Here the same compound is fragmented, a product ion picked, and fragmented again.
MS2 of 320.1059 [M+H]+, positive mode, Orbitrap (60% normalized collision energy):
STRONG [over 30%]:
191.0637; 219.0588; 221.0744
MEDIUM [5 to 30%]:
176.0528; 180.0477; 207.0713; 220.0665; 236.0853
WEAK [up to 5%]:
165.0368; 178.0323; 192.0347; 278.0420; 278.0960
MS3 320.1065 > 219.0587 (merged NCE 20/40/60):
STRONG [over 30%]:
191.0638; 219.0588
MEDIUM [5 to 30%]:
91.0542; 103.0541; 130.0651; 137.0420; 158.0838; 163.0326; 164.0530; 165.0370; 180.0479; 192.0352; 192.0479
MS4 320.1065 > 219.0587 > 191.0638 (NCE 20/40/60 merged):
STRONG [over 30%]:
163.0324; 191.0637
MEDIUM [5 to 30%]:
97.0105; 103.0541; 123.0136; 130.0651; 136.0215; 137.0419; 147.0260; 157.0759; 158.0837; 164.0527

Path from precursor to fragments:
C15H18N3O3S+ -(C4H7NO2)-> C11H11N2OS+ -(CO)-> C10H11N2S+
- Provide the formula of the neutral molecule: C15H17N3O3S
- Structure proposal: CC(=O)N(C(C)=O)n1c(C)nc2sc3c(c2c1=O)CCCC3
